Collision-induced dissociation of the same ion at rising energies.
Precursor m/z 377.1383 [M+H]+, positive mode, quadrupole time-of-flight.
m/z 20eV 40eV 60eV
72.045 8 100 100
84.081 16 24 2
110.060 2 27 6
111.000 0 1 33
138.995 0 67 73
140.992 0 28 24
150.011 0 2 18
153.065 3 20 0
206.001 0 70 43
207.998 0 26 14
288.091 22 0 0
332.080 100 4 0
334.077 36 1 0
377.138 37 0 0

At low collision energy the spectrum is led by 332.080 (C16H15ClN3O3+); at high energy, 72.045 (C3H6NO+) takes over.
Predicted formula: C18H21ClN4O3. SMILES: C1(NC(=O)N(C)C)CCN(C(=O)c2cc(-c3cccc(Cl)c3)on2)CC1.
